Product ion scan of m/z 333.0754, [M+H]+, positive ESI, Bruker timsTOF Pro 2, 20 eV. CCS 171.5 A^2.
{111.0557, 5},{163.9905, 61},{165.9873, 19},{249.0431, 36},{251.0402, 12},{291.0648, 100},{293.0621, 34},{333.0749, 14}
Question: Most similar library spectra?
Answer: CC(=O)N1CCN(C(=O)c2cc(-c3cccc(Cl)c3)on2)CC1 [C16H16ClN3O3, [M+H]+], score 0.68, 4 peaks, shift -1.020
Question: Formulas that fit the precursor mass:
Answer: C15H13ClN4O3 (+1.5 ppm), C11H19F2O5PS (+6.7 ppm), C12H16F4O4S (-7.3 ppm); 98 CHNOPSFCl formulas within 10 ppm
Question: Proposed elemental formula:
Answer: C15H13ClN4O3
Question: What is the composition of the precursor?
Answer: C15H14ClN4O3+
Question: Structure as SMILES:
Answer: Cc1nc(C2CN(C(=O)c3cc(C#N)ccc3Cl)CCO2)no1
